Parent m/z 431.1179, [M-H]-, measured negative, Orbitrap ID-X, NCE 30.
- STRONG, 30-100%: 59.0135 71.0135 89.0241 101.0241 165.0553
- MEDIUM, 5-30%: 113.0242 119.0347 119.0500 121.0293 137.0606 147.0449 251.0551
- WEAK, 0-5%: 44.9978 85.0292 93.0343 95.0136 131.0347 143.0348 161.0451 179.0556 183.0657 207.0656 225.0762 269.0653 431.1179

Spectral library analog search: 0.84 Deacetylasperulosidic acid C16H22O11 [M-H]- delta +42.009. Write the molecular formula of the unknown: C18H24O12. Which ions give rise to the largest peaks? 251.0551 C12H11O6-; 165.0553 C9H9O3-; 119.0347 C4H7O4-; 113.0242 C5H5O3-; 101.0241 C4H5O3-; 89.0241 C3H5O3-; 71.0135 C3H3O2-; 59.0135 C2H3O2-. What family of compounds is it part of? Terpene glycosides. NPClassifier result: Terpenoids; Monoterpenoids; Iridoids monoterpenoids. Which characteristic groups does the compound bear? carboxylic acid; ester; alcohol; glycoside. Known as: Asperulosidic acid. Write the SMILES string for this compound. CC(=O)OCC1=CC(O)C2C(C(=O)O)=COC(OC3OC(CO)C(O)C(O)C3O)C12. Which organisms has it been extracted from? Morinda citrifolia, Morinda elliptica, Morinda coreia, Galium mollugo and 21 more.
